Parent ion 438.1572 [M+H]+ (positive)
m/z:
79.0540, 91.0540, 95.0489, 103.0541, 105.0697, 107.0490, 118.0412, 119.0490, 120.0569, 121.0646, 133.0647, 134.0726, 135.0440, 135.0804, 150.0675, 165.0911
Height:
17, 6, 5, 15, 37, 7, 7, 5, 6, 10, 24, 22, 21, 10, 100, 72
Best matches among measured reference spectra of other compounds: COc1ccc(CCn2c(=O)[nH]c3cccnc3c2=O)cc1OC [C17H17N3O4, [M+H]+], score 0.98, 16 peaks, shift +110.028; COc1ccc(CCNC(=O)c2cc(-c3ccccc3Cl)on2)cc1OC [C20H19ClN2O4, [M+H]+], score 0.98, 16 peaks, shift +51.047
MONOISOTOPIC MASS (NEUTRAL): 437.1499
Formulas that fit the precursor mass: C22H20FN5O4 (0.0 ppm), C19H24ClF4N3O2 (+1.4 ppm), C14H32NO10PS (+3.4 ppm), C20H20ClN9O (+4.6 ppm), C12H21ClF5N9O (+4.9 ppm); 99 CHNOPSFCl formulas within 5 ppm
Best-fit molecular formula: C22H20FN5O4
Fragment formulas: 165.0911 C10H13O2+; 135.0440 C8H7O2+; 133.0647 C9H9O+; 105.0697 C8H9+; 79.0540 C6H7+
Telltale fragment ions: 121.0646 = methoxybenzyl; 107.0490 = hydroxybenzyl; 91.0540 = benzyl/tropylium
Inferred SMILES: COc1ccc(CCNc2ncc3c(=O)n(-c4cccc(F)c4)c(=O)[nH]c3n2)cc1OC
Instrument: Orbitrap ID-X
Energy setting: 60% (normalized)
